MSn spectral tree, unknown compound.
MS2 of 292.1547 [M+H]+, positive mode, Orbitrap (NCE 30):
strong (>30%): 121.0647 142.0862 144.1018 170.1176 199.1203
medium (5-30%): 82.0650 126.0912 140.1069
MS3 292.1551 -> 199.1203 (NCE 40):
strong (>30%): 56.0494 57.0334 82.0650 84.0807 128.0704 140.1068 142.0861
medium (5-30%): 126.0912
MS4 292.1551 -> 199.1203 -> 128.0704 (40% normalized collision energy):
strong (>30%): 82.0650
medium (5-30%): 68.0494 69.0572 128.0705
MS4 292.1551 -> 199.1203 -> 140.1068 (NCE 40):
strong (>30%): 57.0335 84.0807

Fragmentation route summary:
C16H22NO4+ -(C6H5O)-> C10H17NO3+ -(C4H7O)-> C6H10NO2+
C16H22NO4+ -(C6H5O)-> C10H17NO3+ -(C2H3O2)-> C8H14NO+
1. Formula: C16H21NO4
2. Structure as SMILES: C1CN(C(=O)C(C)Oc2ccccc2)CCC1CC(=O)O
